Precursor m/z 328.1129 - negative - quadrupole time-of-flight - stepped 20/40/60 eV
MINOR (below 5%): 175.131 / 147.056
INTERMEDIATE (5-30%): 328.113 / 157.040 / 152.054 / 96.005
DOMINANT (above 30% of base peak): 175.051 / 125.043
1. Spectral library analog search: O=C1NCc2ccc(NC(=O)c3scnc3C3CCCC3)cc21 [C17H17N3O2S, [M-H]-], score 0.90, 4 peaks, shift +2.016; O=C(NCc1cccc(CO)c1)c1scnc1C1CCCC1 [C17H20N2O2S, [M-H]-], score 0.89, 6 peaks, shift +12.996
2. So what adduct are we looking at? [M-H]-
3. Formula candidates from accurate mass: C17H19N3O2S (+1.2 ppm), C16H24ClNO2S (-4.4 ppm), C9H18ClF2N7O2 (+7.0 ppm), C10H19F3N5O2P (-8.1 ppm); 54 CHNOPSFCl formulas within 10 ppm
4. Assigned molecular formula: C17H19N3O2S
5. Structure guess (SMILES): NC(=O)c1cccc(CNC(=O)c2scnc2C2CCCC2)c1
6. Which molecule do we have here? N-[(3-carbamoylphenyl)methyl]-4-cyclopentyl-1,3-thiazole-5-carboxamide
